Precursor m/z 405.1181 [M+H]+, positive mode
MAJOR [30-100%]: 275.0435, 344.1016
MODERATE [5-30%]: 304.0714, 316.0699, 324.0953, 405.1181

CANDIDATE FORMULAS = C19H15F3N4O3 (+3.0 ppm), C14H29O7PS2 (+3.9 ppm), C13H17FN6O8 (+4.0 ppm), C15H21ClF4N2O4 (-4.4 ppm); 100 CHNOPSFCl formulas within 5 ppm
FORMULA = C19H15F3N4O3
FRAGMENTS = 344.1016 C18H13F3N3O+; 316.0699 C16H9F3N3O+; 275.0435 C14H6F3N2O+
CLASS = Naphthyridines
NAME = Tosufloxacin
SMILES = NC1CCN(c2nc3c(cc2F)c(=O)c(C(=O)O)cn3-c2ccc(F)cc2F)C1
INSTRUMENT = Orbitrap ID-X
COLLISION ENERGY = NCE 45
